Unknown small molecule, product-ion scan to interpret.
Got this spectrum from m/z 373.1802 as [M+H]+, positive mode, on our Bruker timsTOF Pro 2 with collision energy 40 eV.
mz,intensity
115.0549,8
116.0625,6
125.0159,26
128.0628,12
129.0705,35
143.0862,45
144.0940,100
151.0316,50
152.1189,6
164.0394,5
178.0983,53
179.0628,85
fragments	179.0628 C11H12Cl+; 178.0983 C9H12N3O+; 151.0316 C9H8Cl+; 144.0940 C11H12+; 143.0862 C11H11+; 129.0705 C10H9+; 128.0628 C10H8+; 125.0159 C7H6Cl+
diagnostic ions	125.0159 = chlorobenzyl
formula	C20H25ClN4O
rdbe	10
smiles	CC1CC1C(NC(=O)N1CCCC(c2ncc[nH]2)C1)c1ccc(Cl)cc1
